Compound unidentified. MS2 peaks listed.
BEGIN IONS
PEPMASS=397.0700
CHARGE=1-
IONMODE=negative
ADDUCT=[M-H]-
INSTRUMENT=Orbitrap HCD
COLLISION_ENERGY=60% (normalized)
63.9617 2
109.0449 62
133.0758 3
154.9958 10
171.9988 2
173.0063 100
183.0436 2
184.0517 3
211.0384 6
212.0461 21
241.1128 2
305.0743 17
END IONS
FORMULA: C17H19FN2O4S2
SMILES: Cc1ccc(N2CCCS2(=O)=O)cc1NS(=O)(=O)c1ccc(F)cc1C
